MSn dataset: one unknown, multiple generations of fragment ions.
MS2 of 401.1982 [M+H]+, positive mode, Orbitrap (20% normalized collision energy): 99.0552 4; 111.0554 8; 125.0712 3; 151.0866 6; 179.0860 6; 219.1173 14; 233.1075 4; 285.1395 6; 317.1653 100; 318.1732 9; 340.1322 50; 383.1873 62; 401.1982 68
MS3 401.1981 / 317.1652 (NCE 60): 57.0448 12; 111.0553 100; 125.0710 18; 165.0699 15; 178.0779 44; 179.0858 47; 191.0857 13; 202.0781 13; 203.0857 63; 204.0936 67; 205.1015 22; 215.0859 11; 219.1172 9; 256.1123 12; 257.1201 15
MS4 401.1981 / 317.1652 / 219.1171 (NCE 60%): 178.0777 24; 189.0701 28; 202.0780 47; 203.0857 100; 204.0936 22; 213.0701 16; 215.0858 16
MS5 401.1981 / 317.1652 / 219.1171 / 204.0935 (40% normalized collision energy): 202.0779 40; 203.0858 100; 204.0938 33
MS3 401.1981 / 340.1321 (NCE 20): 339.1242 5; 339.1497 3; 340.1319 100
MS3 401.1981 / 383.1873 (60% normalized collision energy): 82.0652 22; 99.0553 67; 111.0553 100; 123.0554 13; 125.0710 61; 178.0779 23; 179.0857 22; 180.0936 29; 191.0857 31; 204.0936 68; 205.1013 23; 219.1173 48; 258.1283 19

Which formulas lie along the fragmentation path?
C24H25N4O2+, minus C3H4N2O gives C21H21N2O+, minus C4H6N2O gives C17H15+, minus CH3 gives C16H12+
C24H25N4O2+, minus CH7N3 gives C23H18NO2+
C24H25N4O2+, minus H2O gives C24H23N4O+
Formula: C24H24N4O2
Smiles: Cc1[nH]nc2c1C(c1cc(CO)cc(-c3ccccc3)c1)(C(C)C)C(C#N)=C(N)O2
Name: SHIN1
